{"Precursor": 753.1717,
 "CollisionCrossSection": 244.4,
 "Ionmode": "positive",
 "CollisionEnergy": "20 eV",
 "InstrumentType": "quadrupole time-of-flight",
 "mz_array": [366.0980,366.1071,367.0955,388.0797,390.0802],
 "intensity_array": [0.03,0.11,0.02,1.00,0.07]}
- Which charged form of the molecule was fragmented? [2M+Na]+
- Neutral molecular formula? C15H18F3NO4S
